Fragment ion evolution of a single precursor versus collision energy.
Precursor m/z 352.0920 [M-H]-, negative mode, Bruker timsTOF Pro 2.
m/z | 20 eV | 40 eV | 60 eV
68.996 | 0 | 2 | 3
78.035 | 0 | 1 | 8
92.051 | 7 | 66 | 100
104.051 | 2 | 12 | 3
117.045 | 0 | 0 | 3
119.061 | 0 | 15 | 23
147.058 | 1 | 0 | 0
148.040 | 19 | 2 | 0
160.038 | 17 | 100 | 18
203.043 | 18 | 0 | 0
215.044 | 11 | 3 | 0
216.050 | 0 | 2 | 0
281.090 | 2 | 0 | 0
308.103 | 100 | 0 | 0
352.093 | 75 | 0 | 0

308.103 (C15H13F3N3O-) rules the low-energy spectrum, and 92.051 (C6H6N-) rules the high-energy one.
Fragments	308.103 C15H13F3N3O-, 215.044 C9H6F3N2O-, 203.043 C8H6F3N2O-, 160.038 C7H5F3N-, 148.040 C8H6NO2-, 119.061 C7H7N2-, 104.051 C7H6N-, 92.051 C6H6N-
Formula	C16H14F3N3O3
Smiles	Cc1nc(C(F)(F)F)ccc1C(=O)NC(Cc1ccncc1)C(=O)O
Name	2-{[2-methyl-6-(trifluoromethyl)pyridin-3-yl]formamido}-3-(pyridin-4-yl)propanoic acid
